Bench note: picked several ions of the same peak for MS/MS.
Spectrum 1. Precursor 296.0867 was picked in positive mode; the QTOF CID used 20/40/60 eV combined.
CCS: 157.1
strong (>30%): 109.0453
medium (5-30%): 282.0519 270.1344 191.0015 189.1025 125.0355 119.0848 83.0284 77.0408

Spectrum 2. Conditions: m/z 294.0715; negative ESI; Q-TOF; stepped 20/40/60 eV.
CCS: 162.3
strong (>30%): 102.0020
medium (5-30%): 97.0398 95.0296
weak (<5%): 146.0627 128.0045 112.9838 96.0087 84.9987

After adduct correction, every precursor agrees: 295.0794 from 296.0867 as [M+H]+; 295.0788 from 294.0715 as [M-H]-.
formula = C13H14FN3O2S
fragments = from the [M-H]- precursor, 128.0045 C4H4N2OS-, 102.0020 C3H4NOS-, 97.0398 C4H5N2O-, 95.0296 C6H4F-
smiles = Cc1noc(CSCC(=O)NCc2ccccc2F)n1
